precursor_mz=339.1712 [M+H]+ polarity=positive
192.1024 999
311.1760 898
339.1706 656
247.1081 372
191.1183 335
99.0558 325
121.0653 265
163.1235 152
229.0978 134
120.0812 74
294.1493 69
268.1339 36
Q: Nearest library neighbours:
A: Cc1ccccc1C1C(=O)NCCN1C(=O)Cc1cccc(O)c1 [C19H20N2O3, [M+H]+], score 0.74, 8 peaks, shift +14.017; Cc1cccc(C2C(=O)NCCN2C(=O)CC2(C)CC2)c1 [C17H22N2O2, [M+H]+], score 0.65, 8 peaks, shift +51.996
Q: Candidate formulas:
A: C20H22N2O3 (+2.6 ppm), C12H27ClN6OS (-4.8 ppm), C10H23ClF4N6 (+9.0 ppm); 45 CHNOPSFCl formulas within 10 ppm
Q: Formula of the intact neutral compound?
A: C20H22N2O3
Q: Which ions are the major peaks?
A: 311.1760 C19H23N2O2+, 247.1081 C13H15N2O3+, 192.1024 C11H14NO2+, 191.1183 C11H15N2O+, 99.0558 C4H7N2O+
Q: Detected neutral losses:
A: CO (carbon monoxide) to 311.1760
Q: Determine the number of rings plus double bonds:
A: 11
Q: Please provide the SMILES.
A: C1(c2cccc(C)c2)C(=O)NCCN1C(=O)Cc1ccc(C)c(O)c1
Q: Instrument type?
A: Bruker timsTOF Pro 2
Q: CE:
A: 20 eV
Q: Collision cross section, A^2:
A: 187.4
